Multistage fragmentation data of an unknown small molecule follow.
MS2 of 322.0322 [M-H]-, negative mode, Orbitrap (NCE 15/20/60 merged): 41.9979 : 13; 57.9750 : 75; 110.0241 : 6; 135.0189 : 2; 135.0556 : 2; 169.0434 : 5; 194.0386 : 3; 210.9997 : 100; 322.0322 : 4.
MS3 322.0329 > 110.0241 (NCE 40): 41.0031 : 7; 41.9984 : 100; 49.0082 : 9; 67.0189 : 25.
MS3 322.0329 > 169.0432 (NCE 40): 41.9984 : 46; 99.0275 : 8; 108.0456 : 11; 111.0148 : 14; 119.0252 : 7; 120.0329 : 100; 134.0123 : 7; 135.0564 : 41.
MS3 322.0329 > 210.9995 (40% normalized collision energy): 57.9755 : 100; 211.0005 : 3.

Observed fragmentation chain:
C13H12N3O3S2- -(C8H8N2OS2)-> C5H4NO2-
C13H12N3O3S2- -(C6H3NO2S)-> C7H9N2OS-
C13H12N3O3S2- -(C5H5NO2)-> C8H7N2OS2-
Molecular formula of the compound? C13H13N3O3S2
Chemical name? N-[(3-carbamoyl-4,5-dimethylthiophen-2-yl)carbamothioyl]furan-2-carboxamide
Deduced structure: NC(=O)c1c(NC(=S)NC(=O)c2ccco2)sc(C)c1C
